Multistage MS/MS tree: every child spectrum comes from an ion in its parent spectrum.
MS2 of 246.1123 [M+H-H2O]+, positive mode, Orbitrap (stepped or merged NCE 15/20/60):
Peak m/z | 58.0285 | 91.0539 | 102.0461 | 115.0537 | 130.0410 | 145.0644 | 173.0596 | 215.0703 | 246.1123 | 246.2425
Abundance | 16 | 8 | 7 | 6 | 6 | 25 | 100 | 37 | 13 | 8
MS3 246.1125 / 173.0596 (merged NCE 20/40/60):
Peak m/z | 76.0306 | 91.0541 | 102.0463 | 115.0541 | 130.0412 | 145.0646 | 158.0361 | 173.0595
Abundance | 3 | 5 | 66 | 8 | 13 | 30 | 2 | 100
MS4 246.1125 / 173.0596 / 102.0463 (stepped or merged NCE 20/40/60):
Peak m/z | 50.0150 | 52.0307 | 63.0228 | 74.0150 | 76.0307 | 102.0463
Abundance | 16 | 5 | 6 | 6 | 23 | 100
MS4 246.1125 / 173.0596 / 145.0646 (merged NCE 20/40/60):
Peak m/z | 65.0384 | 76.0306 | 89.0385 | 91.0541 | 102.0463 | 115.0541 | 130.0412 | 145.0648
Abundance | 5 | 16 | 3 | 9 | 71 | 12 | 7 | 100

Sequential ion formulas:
C14H16NO3+, minus C3H7NO gives C11H9O2+, minus C3H3O2 gives C8H6+
C14H16NO3+, minus C3H7NO gives C11H9O2+, minus CO gives C10H9O+
Chemical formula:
C14H17NO4
Canonical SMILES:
O(C)c1ccc(C2C(C(=O)O)CCC(=O)N2C)cc1
